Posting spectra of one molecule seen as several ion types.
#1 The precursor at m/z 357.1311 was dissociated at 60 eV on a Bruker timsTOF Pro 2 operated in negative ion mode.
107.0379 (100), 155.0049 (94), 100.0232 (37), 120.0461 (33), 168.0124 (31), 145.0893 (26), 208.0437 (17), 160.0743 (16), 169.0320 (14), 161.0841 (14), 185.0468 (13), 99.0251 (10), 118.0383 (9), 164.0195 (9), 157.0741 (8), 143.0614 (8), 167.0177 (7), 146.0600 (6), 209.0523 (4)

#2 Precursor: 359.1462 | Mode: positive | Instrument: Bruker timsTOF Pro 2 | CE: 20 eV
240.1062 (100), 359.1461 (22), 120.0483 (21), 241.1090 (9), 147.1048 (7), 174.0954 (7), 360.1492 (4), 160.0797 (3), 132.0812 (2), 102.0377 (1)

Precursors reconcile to 358.1384 from 357.1311 as [M-H]-, 358.1389 from 359.1462 as [M+H]+.
formula	C16H26N2O3S2
fragments	from the [M+H]+ precursor, 240.1062 C12H18NO2S+, 174.0954 C8H16NOS+, 160.0797 C7H14NOS+, 147.1048 C10H13N+, 120.0483 C4H10NOS+
smiles	CCS(=O)(=O)c1ccc(NCC(C)(C)N2CCS(=O)CC2)cc1
